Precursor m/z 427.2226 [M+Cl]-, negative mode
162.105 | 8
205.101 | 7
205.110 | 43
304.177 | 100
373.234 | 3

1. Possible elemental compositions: C19H32N6O3 (-1.0 ppm), C14H33ClN10O (+1.2 ppm), C14H32N8O5 (+9.3 ppm); 33 CHNOPSFCl formulas within 10 ppm
2. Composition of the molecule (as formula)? C19H32N6O3
3. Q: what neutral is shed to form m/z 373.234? ClH3O
4. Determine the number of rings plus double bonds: 7
5. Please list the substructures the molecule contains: amide, alcohol, urea, piperidine
6. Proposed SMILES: CC(C)c1nnc2n1CC(NC(=O)N1CCCC(O)(CC(=O)N(C)C)C1)CC2
7. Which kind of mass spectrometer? Bruker timsTOF Pro 2
8. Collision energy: 40 eV
9. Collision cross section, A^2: 207.3
